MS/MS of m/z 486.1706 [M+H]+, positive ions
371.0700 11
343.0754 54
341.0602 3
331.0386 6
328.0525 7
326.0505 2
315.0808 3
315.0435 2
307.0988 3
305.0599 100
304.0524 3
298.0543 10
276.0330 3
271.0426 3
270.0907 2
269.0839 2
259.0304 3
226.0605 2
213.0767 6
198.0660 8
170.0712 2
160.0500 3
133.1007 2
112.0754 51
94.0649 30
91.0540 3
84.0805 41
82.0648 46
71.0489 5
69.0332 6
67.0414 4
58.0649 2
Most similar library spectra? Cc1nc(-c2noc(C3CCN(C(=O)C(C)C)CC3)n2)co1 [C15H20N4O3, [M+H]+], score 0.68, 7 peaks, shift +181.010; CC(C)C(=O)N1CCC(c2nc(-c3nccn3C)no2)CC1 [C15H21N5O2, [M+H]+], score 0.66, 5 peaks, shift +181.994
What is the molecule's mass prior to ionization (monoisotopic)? 485.1630
What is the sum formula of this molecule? C24H25ClFN5O3
Give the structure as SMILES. CN(C)CC=CC(=O)Nc1cc2c(Nc3ccc(F)c(Cl)c3)ncnc2cc1OC1CCOC1
Exam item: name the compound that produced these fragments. Afatinib
Which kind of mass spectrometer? Orbitrap ID-X
Energy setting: NCE 60%
